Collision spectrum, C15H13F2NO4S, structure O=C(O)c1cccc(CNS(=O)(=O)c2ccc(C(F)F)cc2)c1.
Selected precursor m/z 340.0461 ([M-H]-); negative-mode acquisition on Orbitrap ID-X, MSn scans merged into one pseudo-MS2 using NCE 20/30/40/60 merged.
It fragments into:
- 61.9705 7 "NOS-"
- 61.9880 6
- 63.9623 19 "O2S-"
- 64.9702 5 "HO2S-"
- 76.0192 5
- 77.9655 7 "NO2S-"
- 78.9733 10 "HNO2S-"
- 79.9812 5 "H2NO2S-"
- 102.0350 89 "C7H4N-"
- 107.0377 74
- 108.0218 21
- 122.0412 98
- 142.0236 6
- 189.9904 5 "C7H4F2O2S-"
- 192.0820 8
- 205.0014 33 "C7H5F2NO2S-"
- 206.0092 100 "C7H6F2NO2S-"
- 212.0883 8
- 296.0564 35 "C14H12F2NO2S-"
- 340.0460 22 "C15H12F2NO4S-"
